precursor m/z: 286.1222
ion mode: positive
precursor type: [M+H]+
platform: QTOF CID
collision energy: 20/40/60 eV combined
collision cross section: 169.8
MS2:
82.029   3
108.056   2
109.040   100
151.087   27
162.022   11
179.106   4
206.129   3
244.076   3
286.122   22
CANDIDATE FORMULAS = C12H19N3O3S (+0.7 ppm), C20H15NO (-1.5 ppm), C10H24NO4PS (-5.1 ppm); 31 CHNOPSFCl formulas within 10 ppm
FORMULA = C12H19N3O3S
NEUTRAL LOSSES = C3H6 (propene) to 244.076
GROUPS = amide; sulfone; pyrazole
SMILES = Cc1c(C(=O)N(C)C2CS(=O)(=O)C2)cnn1C(C)C
NAME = N-(1,1-dioxo-1lambda6-thietan-3-yl)-N,5-dimethyl-1-(propan-2-yl)-1H-pyrazole-4-carboxamide
